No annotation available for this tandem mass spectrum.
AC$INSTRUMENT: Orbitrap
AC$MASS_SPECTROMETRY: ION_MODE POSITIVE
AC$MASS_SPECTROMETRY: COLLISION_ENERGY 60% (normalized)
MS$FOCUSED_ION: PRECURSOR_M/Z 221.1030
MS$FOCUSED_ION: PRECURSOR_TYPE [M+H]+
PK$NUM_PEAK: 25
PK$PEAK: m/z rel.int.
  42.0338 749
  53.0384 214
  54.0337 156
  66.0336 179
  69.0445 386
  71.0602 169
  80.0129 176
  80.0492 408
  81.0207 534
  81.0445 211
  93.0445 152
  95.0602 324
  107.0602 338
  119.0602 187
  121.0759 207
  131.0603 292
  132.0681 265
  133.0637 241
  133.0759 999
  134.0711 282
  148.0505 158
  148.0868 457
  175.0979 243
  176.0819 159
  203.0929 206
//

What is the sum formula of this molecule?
C10H12N4O2
Structure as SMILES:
C(=O)(O)c1c(C)nn(C)c1-n1cc(C)cn1
